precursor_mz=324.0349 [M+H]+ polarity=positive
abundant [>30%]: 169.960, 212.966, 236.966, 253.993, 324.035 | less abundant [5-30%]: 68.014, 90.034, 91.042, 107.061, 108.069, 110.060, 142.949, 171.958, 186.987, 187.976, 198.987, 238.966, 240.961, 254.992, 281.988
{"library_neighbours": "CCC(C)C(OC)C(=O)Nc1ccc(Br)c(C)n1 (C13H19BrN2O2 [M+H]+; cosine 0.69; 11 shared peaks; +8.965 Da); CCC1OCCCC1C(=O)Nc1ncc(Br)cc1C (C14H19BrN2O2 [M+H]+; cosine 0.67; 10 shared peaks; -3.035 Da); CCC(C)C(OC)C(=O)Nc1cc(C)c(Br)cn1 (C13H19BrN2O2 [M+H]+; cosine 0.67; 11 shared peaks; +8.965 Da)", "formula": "C13H14BrN3O2", "rdbe": "8", "groups": "amide, pyridine, aryl bromide", "name": "N-(3-bromo-5-methylpyridin-2-yl)-3-(propan-2-yl)-1,2-oxazole-5-carboxamide", "smiles": "Brc1cc(C)cnc1NC(=O)c1cc(C(C)C)no1", "instrument": "Bruker timsTOF Pro 2", "collision_energy": "stepped 20/40/60 eV", "ccs": "167.5"}
